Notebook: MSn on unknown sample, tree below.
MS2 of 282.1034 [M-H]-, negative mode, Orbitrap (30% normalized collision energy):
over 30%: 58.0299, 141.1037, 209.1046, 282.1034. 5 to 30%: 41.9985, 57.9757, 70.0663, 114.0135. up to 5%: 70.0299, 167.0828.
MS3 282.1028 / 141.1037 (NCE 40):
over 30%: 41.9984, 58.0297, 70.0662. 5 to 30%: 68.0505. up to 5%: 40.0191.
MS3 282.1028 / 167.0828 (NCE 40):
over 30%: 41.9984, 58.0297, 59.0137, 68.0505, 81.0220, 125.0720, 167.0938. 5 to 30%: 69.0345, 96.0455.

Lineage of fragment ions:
C11H16N5O2S-, minus C4H3N3OS gives C7H13N2O-
C11H16N5O2S-, minus C3H5N3S gives C8H11N2O2-
Formula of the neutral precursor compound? C11H17N5O2S
Inferred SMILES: CC(=O)N1CCCN(C(=O)Nc2nnc(C)s2)CC1
